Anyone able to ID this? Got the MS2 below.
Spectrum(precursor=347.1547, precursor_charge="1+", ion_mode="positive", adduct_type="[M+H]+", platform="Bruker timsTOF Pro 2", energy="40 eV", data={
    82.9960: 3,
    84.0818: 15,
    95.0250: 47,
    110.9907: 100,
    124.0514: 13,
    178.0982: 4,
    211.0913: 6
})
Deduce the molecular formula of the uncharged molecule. C17H22N4O2S. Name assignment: N-{1-[1-(propan-2-yl)-1H-pyrazole-5-carbonyl]piperidin-4-yl}thiophene-3-carboxamide. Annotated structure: CC(C)n1nccc1C(=O)N1CCC(NC(=O)c2ccsc2)CC1.
